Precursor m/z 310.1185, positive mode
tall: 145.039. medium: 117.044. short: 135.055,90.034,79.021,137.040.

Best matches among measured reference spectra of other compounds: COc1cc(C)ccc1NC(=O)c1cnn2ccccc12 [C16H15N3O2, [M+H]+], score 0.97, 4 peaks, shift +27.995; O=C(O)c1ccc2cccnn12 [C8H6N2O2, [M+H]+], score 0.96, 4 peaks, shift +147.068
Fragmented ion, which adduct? [M+H]+
Formula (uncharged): C17H15N3O3
Peak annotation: 145.039 C8H5N2O+, 117.044 C7H5N2+
Structure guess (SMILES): OC(=O)C(CNC(=O)c1cnn2ccccc12)c1ccccc1
Instrument: Orbitrap ID-X
CE: 60% (normalized)
